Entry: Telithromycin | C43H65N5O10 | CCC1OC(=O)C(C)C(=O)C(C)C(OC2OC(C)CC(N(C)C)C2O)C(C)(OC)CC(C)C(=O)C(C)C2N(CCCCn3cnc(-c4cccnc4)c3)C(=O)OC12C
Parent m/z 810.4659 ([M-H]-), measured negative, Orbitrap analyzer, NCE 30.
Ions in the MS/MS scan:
mz: 85.029; abundance: 69; ann: C4H5O2- | mz: 111.045; abundance: 25; ann: C6H7O2- | mz: 123.081; abundance: 29; ann: C8H11O- | mz: 140.084; abundance: 37 | mz: 143.071; abundance: 22; ann: C7H11O3- | mz: 144.056; abundance: 58; ann: C8H6N3- | mz: 153.091; abundance: 83 | mz: 155.107; abundance: 100 | mz: 181.086; abundance: 23 | mz: 191.107; abundance: 41 | mz: 259.119; abundance: 37 | mz: 259.169; abundance: 16 | mz: 291.196; abundance: 30 | mz: 297.170; abundance: 66 | mz: 303.159; abundance: 44 | mz: 635.341; abundance: 27
